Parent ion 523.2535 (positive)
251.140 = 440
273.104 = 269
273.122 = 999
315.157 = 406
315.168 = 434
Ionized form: [2M+Na]+. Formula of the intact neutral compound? C13H18N2O3. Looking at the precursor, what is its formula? C26H36N4NaO6+. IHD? 6. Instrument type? Bruker timsTOF Pro 2. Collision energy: 40 eV. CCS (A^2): 221.2.
